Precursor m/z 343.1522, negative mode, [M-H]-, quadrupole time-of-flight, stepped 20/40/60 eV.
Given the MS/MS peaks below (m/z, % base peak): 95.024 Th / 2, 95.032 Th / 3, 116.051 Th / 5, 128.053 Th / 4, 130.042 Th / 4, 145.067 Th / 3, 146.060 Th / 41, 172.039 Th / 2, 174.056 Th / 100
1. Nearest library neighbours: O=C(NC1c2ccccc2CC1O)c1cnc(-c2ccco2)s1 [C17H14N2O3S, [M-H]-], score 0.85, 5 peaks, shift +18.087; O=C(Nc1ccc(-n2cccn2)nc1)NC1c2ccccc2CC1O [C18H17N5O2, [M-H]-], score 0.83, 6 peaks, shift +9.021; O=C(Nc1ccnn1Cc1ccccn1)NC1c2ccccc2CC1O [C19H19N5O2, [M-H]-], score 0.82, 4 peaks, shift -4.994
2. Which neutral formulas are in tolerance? C16H20N6O3 (-0.6 ppm), C21H22F2O2 (+2.0 ppm), C14H30FO4PS (+2.4 ppm), C13H27ClF2N4S (-5.3 ppm); 58 CHNOPSFCl formulas within 10 ppm
3. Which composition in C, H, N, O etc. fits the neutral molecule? C16H20N6O3
4. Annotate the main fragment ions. 174.056 C10H8NO2-, 146.060 C9H8NO-, 145.067 C10H9O-, 116.051 C8H6N-
5. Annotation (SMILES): CN(C)C(=O)Cn1cnc(NC(=O)NC2c3ccccc3CC2O)n1
